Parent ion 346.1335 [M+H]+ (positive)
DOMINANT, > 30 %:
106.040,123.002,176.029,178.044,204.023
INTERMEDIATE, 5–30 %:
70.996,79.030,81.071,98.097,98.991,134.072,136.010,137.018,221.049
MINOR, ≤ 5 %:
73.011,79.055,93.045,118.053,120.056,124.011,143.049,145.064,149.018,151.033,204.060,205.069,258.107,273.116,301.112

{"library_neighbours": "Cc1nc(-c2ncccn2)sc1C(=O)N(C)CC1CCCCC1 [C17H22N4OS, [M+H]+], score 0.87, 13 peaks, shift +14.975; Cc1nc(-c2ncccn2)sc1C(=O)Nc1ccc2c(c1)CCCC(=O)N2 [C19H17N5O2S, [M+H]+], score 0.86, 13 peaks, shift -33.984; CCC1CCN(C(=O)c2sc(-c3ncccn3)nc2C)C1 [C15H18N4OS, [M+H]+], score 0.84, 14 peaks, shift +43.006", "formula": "C16H19N5O2S", "fragments": "204.023 C9H6N3OS+; 178.044 C8H8N3S+; 176.029 C8H6N3S+; 123.002 C5H3N2S+; 98.097 C6H12N+", "smiles": "Cc1nc(-c2ncccn2)sc1C(=O)NC1(C(N)=O)CCCCC1", "instrument": "Bruker timsTOF Pro 2", "collision_energy": "60 eV", "ccs": "182.5"}
